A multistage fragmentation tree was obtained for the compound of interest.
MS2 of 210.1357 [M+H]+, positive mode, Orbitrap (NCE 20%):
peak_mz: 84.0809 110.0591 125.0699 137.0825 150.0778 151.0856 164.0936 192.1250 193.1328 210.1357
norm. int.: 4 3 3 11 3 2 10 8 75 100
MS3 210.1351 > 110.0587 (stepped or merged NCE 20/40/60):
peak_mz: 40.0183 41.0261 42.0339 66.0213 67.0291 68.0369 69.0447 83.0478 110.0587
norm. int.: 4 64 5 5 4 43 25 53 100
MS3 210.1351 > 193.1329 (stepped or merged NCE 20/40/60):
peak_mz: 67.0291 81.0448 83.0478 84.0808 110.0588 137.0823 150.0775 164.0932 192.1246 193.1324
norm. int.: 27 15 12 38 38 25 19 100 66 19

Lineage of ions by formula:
C9H16N5O+ -(C5H10NO)-> C4H6N4+
C9H16N5O+ -(HO)-> C9H15N5+
formula: C9H15N5O
class: Organic nitrogen compounds > Organonitrogen compounds > Amines
smiles: c1(N2CCCCC2)cc(N)n(O)c(=N)n1
name: minoxidil
